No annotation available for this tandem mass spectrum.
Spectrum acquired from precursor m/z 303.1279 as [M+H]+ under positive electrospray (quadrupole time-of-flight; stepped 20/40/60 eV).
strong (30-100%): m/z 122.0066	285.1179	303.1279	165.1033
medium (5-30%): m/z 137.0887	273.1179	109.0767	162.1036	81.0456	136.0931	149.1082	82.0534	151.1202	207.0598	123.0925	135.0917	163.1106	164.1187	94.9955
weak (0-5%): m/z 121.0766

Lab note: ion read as [M+H]+, so M = 303.1279 - 1.0073 = 302.1206 Da.
Entry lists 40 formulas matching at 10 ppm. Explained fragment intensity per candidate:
C15H18N4OS +1.6 ppm, 91%
C12H19FN4O2S -2.2 ppm, 93%
C13H23N2O2PS -3.8 ppm, 88%
Result: C15H18N4OS (+1.6 ppm, RDBE 9). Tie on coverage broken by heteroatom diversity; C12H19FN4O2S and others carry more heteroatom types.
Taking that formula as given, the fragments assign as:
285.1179 C15H17N4S+, loss of water (H2O)
273.1179 C14H17N4S+, loss of formaldehyde (CH2O)
165.1033 C9H13N2O+, loss of C6H6N2S
162.1036 C9H12N3+, loss of C6H7NOS
122.0066 C6H4NS+, loss of C9H15N3O
109.0767 C6H9N2+, loss of C9H10N2OS
81.0456 C4H5N2+, loss of C11H14N2OS
Fragment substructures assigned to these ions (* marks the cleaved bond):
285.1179 *CCC(NCc1cc(C#N)cs1)C(*)c1nccn1CC
273.1179 *CC(NCc1cc(C#N)cs1)C(*)c1nccn1CC
165.1033 *C1CCOC1c1nccn1CC
122.0066 *Cc1cc(C#N)cs1
Formula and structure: C15H18N4OS; c1cnc(C2OCCC2NCc2cc(C#N)cs2)n1CC
